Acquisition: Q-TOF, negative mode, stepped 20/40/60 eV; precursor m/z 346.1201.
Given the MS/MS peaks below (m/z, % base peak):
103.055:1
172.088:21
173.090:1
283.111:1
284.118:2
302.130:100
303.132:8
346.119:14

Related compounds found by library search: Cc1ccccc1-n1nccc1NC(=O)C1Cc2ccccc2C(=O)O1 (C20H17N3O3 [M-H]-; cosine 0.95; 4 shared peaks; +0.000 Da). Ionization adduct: [M-H]-. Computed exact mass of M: 347.1270. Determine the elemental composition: C20H17N3O3. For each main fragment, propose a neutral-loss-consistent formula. 302.130 C19H16N3O-, 172.088 C10H10N3-. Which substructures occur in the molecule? lactone; amide; benzene ring; pyrazole. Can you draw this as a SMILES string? c12ccccc1C(=O)OC(C(=O)Nc1c(C)cnn1-c1ccccc1)C2. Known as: N-(4-methyl-1-phenyl-1H-pyrazol-5-yl)-1-oxo-3,4-dihydro-1H-2-benzopyran-3-carboxamide.
